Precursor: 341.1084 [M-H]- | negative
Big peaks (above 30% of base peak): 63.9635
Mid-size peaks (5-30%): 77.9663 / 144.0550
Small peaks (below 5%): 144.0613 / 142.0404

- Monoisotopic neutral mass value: 342.1150
- Formula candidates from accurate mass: C17H18N4O2S (+1.8 ppm), C14H16F6N2O (-2.9 ppm), C10H21ClFN6O2P (+6.0 ppm), C13H14N10S (+9.7 ppm); 78 CHNOPSFCl formulas within 10 ppm
- Proposed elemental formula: C17H18N4O2S
- Write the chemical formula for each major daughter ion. 144.0550 C8H6N3-; 77.9663 NO2S-; 63.9635 O2S-
- functional_groups: sulfonamide; benzene ring
- Can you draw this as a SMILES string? CC(NS(=O)(=O)Cc1ccccc1)c1ccc(-n2cncn2)cc1
- Identify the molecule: 1-phenyl-N-{1-[4-(1H-1,2,4-triazol-1-yl)phenyl]ethyl}methanesulfonamide
- Instrument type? Bruker timsTOF Pro 2
- Collision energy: 60 eV
- Collision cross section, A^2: 181.4
